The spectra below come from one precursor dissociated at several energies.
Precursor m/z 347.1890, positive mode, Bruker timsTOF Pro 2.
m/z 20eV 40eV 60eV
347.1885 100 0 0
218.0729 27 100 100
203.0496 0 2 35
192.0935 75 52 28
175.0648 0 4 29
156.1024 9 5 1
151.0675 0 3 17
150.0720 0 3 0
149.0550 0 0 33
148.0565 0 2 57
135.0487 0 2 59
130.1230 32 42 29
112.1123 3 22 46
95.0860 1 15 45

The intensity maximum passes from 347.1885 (C18H24FN4O2+) at low energy to 218.0729 (C11H9FN3O+) at high energy.
What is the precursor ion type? [M+H]+. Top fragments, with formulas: 218.0729 C11H9FN3O+; 192.0935 C10H11FN3+; 130.1230 C7H16NO+; 112.1123 C7H14N+; 95.0860 C7H11+. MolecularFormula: C18H23FN4O2. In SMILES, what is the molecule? Cn1nc(NC(=O)N2CC(C)(C)CC2CO)cc1-c1ccc(F)cc1.
